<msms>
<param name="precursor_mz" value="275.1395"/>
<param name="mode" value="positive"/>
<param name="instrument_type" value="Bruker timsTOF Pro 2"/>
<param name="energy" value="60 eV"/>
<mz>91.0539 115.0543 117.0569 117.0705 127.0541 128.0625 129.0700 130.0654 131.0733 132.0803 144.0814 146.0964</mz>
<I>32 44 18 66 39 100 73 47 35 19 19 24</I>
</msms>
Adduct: [M+H]+
Molecule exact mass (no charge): 274.1317
Candidate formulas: C15H18N2O3 (+1.8 ppm), C12H19FN2O4 (-2.4 ppm), C13H23O4P (-4.3 ppm), C14H23ClO3 (-4.9 ppm), C9H20F2N2O5 (-6.6 ppm); 18 CHNOPSFCl formulas within 10 ppm
Elemental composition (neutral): C15H18N2O3
Structurally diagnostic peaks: 91.0539 = benzyl/tropylium
What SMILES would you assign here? NCC1c2ccccc2CCN1C(=O)C1CC1C(=O)O
